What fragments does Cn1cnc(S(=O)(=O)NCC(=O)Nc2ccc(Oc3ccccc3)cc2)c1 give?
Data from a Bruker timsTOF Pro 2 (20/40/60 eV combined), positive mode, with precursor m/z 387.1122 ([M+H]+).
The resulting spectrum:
81.0450 15 <C4H5N2+>, 82.0528 48 <C4H6N2+>, 83.0607 65 <C4H7N2+>, 119.0608 4 <C7H7N2+>,
145.0071 30 <C4H5N2O2S+>, 147.0227 9, 163.0175 7, 174.0338 73,
184.0762 5 <C12H10NO+>, 185.0831 5, 196.0760 7 <C13H10NO+>, 387.1133 100 <C18H19N4O4S+>
Ion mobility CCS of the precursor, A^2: 198.6
